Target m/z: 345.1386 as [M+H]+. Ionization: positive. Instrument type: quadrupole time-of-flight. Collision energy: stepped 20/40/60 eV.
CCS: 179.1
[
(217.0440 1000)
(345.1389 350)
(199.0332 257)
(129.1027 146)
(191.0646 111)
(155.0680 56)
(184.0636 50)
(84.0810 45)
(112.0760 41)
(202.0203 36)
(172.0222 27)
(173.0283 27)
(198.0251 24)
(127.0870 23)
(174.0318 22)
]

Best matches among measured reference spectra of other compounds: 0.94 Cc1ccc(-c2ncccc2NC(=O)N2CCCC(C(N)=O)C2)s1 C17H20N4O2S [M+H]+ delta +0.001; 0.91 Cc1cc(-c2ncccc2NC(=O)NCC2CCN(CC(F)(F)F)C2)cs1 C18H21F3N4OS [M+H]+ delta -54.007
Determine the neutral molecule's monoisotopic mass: 344.1307
Formula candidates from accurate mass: C13H23ClF2N2O4 (-0.3 ppm), C9H22ClFN8OS (+1.0 ppm), C15H14F2N8 (+1.1 ppm), C17H20N4O2S (+1.8 ppm); 72 CHNOPSFCl formulas within 10 ppm
Which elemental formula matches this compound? C17H20N4O2S
Major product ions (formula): 217.0440 C11H9N2OS+; 199.0332 C11H7N2S+; 191.0646 C10H11N2S+; 155.0680 C6H9N3O2+; 129.1027 C6H13N2O+
Which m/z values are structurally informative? 84.0810 = tetrahydropyridinium (piperidine type)
Please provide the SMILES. Cc1cc(-c2ncccc2NC(=O)N2CCCC(C(N)=O)C2)cs1
